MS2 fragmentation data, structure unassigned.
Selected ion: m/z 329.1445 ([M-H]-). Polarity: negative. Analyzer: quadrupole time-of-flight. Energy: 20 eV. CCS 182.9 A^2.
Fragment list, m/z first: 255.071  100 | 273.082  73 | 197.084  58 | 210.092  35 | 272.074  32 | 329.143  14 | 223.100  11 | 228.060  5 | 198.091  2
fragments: 273.082 C13H13N4OS-; 272.074 C13H12N4OS-; 255.071 C13H11N4S-; 223.100 C13H11N4-; 197.084 C11H9N4-
formula: C17H22N4OS
rdbe: 9
groups: benzene ring, pyrazole, pyrimidine
smiles: n1c(C)cc2nc(NCCS(=O)C(C)(C)C)c3ccccc3n12
name: 2-methyl-N-[2-(2-methylpropane-2-sulfinyl)ethyl]pyrazolo[1,5-a]quinazolin-5-amine
